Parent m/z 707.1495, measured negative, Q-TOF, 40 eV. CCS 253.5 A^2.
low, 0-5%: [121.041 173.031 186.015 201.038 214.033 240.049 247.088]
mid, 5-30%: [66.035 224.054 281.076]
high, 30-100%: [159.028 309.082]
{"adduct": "[2M-H]-", "neutral_mass": "354.0787", "formula": "C17H14N4O3S", "precursor_ion": "C34H27N8O6S2-", "rdbe": "13", "smiles": "C1(n2cc(C(=O)O)nn2)CN(C(=O)c2sccc2-c2ccccc2)C1"}
